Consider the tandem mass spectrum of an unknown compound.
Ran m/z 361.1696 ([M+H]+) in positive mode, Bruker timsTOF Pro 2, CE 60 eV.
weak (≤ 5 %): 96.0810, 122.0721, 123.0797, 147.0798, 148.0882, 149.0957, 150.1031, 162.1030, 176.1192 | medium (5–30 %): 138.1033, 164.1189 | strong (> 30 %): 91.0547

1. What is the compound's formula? C18H24N4O2S
2. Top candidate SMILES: CC(C)c1ccnc(N2CCN(S(=O)(=O)Cc3ccccc3)CC2)n1
3. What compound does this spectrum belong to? 2-(4-phenylmethanesulfonylpiperazin-1-yl)-4-(propan-2-yl)pyrimidine
